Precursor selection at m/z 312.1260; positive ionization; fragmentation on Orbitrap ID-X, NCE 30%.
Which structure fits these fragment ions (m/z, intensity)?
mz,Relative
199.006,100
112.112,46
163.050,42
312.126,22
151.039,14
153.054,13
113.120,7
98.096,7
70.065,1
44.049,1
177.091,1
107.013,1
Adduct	[M+H]+
Formula	C15H21NO4S
Rdbe	6
Groups	sulfonamide; benzene ring; piperidine
Smiles	CC1CC(C)CN(S(=O)(=O)c2ccc3c(c2)OCCO3)C1
